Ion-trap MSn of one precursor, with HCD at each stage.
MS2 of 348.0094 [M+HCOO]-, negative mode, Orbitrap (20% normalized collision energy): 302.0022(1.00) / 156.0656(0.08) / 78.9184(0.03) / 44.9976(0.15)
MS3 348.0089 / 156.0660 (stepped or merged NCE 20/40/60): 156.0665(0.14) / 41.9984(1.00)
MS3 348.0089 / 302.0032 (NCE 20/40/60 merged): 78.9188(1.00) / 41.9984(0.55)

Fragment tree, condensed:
C12H15BrNO6-, minus C5H5BrO3 gives C7H10NO3-
C12H15BrNO6-, minus CH2O2 gives C11H13BrNO4-
From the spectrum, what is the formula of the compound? C11H14BrNO4
Connectivity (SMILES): o1c(Br)ccc1C(=O)NCC1(O)CCOCC1
